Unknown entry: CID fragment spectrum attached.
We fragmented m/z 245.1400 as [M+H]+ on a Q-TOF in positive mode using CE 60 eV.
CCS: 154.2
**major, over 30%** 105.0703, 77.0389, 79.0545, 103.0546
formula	C13H16N4O
groups	amide; benzene ring
smiles	Cc1ccc(CNC(=O)CCn2cncn2)cc1
